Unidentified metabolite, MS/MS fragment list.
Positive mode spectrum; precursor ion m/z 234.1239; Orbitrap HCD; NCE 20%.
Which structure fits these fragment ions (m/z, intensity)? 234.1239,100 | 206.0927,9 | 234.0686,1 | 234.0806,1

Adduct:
[M+H]+
Observed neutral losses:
C2H4 (ethylene) to 206.0927
Elemental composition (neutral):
C12H15N3O2
Structure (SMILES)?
CCc1cc(C(=O)O)c2c(C)nn(CC)c2n1
